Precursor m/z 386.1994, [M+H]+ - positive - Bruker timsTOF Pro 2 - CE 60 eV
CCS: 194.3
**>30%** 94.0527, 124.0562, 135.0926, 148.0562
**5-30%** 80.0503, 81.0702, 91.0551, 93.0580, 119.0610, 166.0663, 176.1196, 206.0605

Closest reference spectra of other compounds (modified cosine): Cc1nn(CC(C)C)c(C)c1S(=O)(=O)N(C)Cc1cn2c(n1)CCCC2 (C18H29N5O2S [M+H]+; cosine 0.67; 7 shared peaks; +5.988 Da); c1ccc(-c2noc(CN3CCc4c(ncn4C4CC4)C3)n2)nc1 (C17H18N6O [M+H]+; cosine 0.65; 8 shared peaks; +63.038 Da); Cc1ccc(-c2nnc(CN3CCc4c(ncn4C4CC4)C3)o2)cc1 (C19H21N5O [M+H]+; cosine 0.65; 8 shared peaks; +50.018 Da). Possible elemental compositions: C20H24FN5O2 (+1.9 ppm), C15H25ClFN9 (+4.1 ppm), C17H28FN5O2S (-6.9 ppm), C22H27NO5 (+8.3 ppm), C14H29F2N5O3S (-9.8 ppm); 57 CHNOPSFCl formulas within 10 ppm. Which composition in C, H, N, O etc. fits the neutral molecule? C20H24FN5O2. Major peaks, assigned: 166.0663 C9H9FNO+; 148.0562 C9H7FN+; 124.0562 C7H7FN+. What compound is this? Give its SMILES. n1(C2CC2)cnc2c1CCN(CC(=O)N(CCC(N)=O)c1ccc(F)cc1)C2.
